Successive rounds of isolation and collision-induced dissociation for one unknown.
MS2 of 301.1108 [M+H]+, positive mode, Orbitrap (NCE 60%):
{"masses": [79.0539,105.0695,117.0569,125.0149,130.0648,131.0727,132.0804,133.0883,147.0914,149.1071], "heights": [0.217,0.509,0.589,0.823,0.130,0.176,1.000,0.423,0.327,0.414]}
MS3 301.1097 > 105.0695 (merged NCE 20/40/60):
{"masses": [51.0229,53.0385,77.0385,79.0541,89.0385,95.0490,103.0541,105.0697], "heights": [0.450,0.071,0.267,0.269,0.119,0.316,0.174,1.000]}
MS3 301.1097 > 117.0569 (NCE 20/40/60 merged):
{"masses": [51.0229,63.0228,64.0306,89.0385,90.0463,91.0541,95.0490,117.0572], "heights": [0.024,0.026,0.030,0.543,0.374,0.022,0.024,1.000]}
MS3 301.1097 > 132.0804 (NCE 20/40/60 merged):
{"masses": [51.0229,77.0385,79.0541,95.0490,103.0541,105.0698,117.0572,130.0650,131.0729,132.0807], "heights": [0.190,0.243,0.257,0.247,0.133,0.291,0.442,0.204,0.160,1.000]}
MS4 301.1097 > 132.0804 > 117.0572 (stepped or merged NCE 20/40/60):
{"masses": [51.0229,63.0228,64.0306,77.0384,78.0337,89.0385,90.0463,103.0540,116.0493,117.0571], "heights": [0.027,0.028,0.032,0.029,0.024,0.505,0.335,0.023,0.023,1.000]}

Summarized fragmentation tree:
C17H18ClN2O+ -(C9H11ClNO)-> C8H7N+
C17H18ClN2O+ -(C8H8ClNO)-> C9H10N+ -(CH3)-> C8H7N+
formula	C17H17ClN2O
name	2-(4-chlorophenyl)-N-[(5-cyclopropylpyridin-3-yl)methyl]acetamide
smiles	O=C(Cc1ccc(Cl)cc1)NCc1cncc(C2CC2)c1
